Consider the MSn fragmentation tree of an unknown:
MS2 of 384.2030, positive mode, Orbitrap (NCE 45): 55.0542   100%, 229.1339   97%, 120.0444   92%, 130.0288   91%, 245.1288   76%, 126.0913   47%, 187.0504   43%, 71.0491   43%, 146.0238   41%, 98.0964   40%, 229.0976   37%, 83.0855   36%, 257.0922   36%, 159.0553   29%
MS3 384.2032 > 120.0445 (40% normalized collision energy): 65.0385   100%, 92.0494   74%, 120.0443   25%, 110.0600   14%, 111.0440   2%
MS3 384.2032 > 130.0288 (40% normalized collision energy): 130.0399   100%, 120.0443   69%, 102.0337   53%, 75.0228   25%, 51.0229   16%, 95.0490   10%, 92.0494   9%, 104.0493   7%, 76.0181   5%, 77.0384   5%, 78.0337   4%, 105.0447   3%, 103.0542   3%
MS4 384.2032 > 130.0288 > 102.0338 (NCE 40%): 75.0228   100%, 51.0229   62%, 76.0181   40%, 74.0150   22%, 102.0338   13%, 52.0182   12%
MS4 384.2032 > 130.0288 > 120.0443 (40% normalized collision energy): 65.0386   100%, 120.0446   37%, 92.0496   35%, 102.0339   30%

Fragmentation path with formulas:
C20H26N5O3+ -(C13H20N4O2)-> C7H6NO+
C20H26N5O3+ -(C12H22N4O2)-> C8H4NO+ -(CO)-> C7H4N+
Question: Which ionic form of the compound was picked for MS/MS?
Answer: [M+H]+
Question: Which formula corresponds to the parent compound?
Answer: C20H25N5O3
Question: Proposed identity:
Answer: N-[4-(azepane-1-carbonyl)phenyl]-1-(oxolan-3-yl)-1H-1,2,3-triazole-4-carboxamide
Question: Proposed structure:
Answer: O=C(Nc1ccc(C(=O)N2CCCCCC2)cc1)c1cn(C2CCOC2)nn1
